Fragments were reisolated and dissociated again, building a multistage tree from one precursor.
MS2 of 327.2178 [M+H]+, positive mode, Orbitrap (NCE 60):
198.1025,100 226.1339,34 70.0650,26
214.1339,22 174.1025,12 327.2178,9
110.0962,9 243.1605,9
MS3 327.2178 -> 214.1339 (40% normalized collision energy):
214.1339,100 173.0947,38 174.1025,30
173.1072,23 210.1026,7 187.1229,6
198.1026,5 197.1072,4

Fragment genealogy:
C19H27N4O+ -(C6H11NO)-> C13H16N3+
Question: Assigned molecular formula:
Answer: C19H26N4O
Question: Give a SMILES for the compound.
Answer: Cc1cc(C)c2ccc(NC3CCN(C4CCOCC4)C3)nc2n1
Question: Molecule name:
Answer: 5,7-dimethyl-N-[1-(oxan-4-yl)pyrrolidin-3-yl]-1,8-naphthyridin-2-amine
